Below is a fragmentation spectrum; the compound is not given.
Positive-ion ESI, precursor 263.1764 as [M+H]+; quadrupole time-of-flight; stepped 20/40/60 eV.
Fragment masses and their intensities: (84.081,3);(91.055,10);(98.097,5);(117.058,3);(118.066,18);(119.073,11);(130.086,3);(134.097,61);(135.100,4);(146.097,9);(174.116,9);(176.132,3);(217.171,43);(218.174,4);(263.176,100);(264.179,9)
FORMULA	C15H22N2O2
RDBE	6
SMILES	CCC(C(=O)O)N1CCN(c2ccccc2C)CC1
